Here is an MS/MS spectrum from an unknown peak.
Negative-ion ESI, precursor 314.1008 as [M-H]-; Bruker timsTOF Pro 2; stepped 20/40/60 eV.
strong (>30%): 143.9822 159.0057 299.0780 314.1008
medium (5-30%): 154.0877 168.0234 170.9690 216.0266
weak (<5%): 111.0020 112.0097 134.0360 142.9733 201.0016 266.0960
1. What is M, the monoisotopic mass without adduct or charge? 315.1075
2. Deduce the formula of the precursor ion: C13H20N3O2S2-
3. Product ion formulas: 299.0780 C12H17N3O2S2-, 159.0057 C5H7N2S2-, 143.9822 C4H4N2S2-
4. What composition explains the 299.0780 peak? C12H17N3O2S2-
5. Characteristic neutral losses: CH3 (a methyl radical) to 299.0780
6. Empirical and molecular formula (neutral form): C13H21N3O2S2
7. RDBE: 5
8. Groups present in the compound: amide; thioether; thiazole
9. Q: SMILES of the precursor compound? CSc1sc(NC(=O)CNC(=O)CC(C)(C)C)nc1C
